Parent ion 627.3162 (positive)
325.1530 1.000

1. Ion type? [2M+Na]+
2. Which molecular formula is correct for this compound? C17H22N2O3
3. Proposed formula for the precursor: C34H44N4NaO6+
4. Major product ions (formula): 325.1530 C17H22N2NaO3+
5. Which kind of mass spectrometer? Bruker timsTOF Pro 2
6. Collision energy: stepped 20/40/60 eV
7. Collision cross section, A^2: 234.5
